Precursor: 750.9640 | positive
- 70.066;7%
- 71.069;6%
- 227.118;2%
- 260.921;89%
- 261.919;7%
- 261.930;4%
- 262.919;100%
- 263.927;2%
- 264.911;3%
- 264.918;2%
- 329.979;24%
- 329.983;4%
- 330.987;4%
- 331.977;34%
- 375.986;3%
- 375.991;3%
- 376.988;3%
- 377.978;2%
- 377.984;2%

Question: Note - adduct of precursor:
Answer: [2M+H]+
Question: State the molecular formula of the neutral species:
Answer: C13H14BrNO5S
Question: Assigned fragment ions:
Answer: 329.979 C12H13BrNO3S+; 260.921 C8H6BrO3S+; 70.066 C4H8N+
Question: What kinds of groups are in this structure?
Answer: carboxylic acid, amide, sulfone, benzene ring, pyrrolidine, aryl bromide
Question: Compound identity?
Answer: (2R)-1-(4-bromo-3-methanesulfonylbenzoyl)pyrrolidine-2-carboxylic acid
Question: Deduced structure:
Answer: CS(=O)(=O)c1cc(C(=O)N2CCCC2C(=O)O)ccc1Br
Question: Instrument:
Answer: Bruker timsTOF Pro 2
Question: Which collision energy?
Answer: 60 eV
Question: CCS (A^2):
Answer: 237.5
